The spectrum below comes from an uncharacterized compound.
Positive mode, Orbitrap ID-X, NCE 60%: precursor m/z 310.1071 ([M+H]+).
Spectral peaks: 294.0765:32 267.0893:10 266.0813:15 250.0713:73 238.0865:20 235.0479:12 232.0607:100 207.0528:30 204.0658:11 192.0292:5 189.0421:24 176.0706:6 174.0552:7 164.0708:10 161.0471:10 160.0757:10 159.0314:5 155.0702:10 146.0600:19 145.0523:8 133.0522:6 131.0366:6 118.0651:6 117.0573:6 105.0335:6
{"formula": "C18H15NO4", "smiles": "COc1cc(OC)c2c(=O)c(C(=O)c3ccccc3)c[nH]c2c1", "name": "3-benzoyl-5,7-dimethoxyquinolin-4-ol"}
